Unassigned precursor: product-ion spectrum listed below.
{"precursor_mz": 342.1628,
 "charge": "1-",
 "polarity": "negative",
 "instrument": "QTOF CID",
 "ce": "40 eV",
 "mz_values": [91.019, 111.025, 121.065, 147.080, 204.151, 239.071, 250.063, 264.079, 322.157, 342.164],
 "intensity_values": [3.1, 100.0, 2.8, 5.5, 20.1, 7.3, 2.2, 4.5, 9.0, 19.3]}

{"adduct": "[M-H]-", "formula": "C19H22FN3O2", "smiles": "Cc1cc(NC(=O)c2ccc(O)cc2F)cnc1N1CCCCC1C"}
